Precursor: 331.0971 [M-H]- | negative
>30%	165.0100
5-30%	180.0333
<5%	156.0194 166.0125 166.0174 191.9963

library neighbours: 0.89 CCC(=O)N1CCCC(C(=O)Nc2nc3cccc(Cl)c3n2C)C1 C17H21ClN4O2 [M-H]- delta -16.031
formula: C16H17ClN4O2
fragments: 191.9963 C8H3ClN3O-; 180.0333 C8H7ClN3-
rdbe: 10
name: N-(5-chloro-1-methyl-1H-1,3-benzodiazol-2-yl)-1-cyclopropyl-5-oxopyrrolidine-3-carboxamide
smiles: Cn1c(NC(=O)C2CC(=O)N(C3CC3)C2)nc2cc(Cl)ccc21
instrument: Bruker timsTOF Pro 2
collision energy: 60 eV
ccs: 182.7
